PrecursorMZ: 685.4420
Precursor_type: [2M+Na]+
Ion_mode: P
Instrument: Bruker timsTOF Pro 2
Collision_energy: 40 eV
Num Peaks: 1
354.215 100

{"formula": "C19H29N3O2", "fragments": "354.215 C19H29N3NaO2+"}
